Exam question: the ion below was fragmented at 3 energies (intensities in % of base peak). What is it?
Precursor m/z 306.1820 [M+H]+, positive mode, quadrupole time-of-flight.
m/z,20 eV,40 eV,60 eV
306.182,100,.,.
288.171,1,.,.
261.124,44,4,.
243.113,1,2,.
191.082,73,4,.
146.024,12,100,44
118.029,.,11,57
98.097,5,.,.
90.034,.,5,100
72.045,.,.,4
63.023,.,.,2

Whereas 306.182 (C16H24N3O3+) is the most intense fragment under gentle conditions, 90.034 (C6H4N+) prevails under harsh ones.
1. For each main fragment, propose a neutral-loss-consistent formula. 261.124 C14H17N2O3+; 191.082 C10H11N2O2+; 146.024 C8H4NO2+; 118.029 C7H4NO+; 90.034 C6H4N+
2. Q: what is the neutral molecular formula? C16H23N3O3
3. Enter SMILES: CN(C)C(=O)Nc1cccc(C(=O)N2CC(O)C(C)(C)C2)c1
